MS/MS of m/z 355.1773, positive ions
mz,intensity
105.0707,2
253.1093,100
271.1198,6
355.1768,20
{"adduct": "[M+H]+", "candidate_formulas": "C19H22N4O3 (+2.4 ppm), C15H27FO8 (+2.9 ppm), C19H25ClF2N2 (+7.3 ppm); 52 CHNOPSFCl formulas within 10 ppm", "formula": "C19H22N4O3", "fragments": "271.1198 C14H15N4O2+; 253.1093 C14H13N4O+", "smiles": "Cc1noc2ncnc(NCc3cccc(COC4CCOCC4)c3)c12", "name": "3-methyl-N-({3-[(oxan-4-yloxy)methyl]phenyl}methyl)-[1,2]oxazolo[5,4-d]pyrimidin-4-amine", "instrument": "Bruker timsTOF Pro 2", "collision_energy": "20 eV", "ccs": "179.4"}
